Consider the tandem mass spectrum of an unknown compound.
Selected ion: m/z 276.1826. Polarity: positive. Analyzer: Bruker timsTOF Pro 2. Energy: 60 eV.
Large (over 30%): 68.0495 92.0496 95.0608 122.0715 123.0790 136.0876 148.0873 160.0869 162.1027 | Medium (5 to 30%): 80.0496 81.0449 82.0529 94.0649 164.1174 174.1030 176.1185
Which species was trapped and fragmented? [M+H]+. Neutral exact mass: 275.1746. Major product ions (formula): 162.1027 C9H12N3+, 136.0876 C7H10N3+, 68.0495 C4H6N+. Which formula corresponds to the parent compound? C14H21N5O. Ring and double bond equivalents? 7. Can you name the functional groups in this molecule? urea; piperidine. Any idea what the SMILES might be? O=C(NC1CC1)N1CCCC(c2n[nH]c(C3CC3)n2)C1.
